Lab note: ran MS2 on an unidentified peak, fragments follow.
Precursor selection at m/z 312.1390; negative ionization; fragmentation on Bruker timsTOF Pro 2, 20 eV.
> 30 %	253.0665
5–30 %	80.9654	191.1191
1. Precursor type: [M-H]-
2. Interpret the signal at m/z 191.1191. C11H15N2O-
3. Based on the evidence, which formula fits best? C14H23N3O3S
4. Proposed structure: CCc1ccc(C(=O)NCCNS(=O)(=O)NC(C)C)cc1
